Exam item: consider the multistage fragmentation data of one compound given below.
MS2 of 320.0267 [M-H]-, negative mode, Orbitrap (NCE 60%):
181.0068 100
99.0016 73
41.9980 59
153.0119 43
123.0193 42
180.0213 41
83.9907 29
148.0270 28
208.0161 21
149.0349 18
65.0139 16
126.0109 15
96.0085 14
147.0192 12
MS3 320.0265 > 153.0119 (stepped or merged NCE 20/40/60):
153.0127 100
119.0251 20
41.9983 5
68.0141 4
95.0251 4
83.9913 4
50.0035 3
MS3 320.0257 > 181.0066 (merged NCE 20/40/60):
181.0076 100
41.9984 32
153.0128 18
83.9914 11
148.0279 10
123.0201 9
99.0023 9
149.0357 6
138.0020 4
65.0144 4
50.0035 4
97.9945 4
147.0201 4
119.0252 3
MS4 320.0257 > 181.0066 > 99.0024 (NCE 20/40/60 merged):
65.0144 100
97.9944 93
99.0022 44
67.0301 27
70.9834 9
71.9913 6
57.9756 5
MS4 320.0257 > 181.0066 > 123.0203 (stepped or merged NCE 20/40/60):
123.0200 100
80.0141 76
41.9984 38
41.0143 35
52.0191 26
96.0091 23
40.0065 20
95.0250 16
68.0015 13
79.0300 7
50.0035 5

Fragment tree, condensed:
C14H11ClN3O2S- -(C6H5N3OS)-> C8H6ClO-
Molecular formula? C14H12ClN3O2S
Structure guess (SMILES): O=C(Nc1nccs1)C1CC(=O)N(c2cccc(Cl)c2)C1
Name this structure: 1-(3-chlorophenyl)-5-oxo-N-(1,3-thiazol-2-yl)-3-pyrrolidinecarboxamide
